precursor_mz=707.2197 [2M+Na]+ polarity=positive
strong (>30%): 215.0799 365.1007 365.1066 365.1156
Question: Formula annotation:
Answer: C17H18N4O2S
Question: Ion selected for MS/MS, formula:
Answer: C34H36N8NaO4S2+
Question: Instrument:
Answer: Bruker timsTOF Pro 2
Question: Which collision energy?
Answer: 60 eV
Question: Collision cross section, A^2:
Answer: 252.3
